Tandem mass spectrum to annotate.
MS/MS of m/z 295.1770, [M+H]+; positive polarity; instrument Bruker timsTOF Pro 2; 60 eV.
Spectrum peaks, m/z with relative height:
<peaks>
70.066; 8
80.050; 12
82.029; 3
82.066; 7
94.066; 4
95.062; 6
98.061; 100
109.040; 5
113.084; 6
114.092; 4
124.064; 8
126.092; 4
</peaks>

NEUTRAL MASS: 294.1692
PRECURSOR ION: C14H23N4O3+
FRAGMENTS: 98.061 C5H8NO+, 80.050 C5H6N+, 70.066 C4H8N+
DIAGNOSTIC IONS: 70.066 = pyrrolinium (proline/pyrrolidine immonium)
FORMULA: C14H22N4O3
RDBE: 6
GROUPS: amide; methoxy; tertiary amine; pyrrolidine; pyrimidine
NAME: 2-(methoxymethyl)-1-[(2-methoxypyrimidin-4-yl)methyl]-N-methylpyrrolidine-2-carboxamide
SMILES: N(C)C(=O)C1(COC)CCCN1Cc1ccnc(OC)n1
